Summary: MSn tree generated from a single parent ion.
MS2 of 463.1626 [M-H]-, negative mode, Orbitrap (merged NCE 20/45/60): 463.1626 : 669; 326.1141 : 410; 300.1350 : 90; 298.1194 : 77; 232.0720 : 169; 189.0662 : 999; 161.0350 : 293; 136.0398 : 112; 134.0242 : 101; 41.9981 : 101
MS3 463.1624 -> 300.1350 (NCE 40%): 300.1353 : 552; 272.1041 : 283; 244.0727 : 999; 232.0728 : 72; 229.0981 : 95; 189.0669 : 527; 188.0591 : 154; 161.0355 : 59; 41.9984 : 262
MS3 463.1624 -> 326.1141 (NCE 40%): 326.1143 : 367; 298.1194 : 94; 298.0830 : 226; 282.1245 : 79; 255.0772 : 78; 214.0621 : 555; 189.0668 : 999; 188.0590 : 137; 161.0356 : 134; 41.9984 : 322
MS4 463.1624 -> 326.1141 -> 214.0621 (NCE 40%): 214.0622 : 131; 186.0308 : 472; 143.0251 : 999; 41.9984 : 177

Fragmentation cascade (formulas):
C24H23N4O6- -(C8H5NO3)-> C16H18N3O3-
C24H23N4O6- -(C7H7NO2)-> C17H16N3O4- -(C6H8O2)-> C11H8N3O2-
1. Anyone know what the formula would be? C24H24N4O6
2. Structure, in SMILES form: CCn1c(=O)[nH]c2cc(C(=O)N3CCC(C(=O)Nc4ccc5c(c4)OCO5)CC3)ccc2c1=O
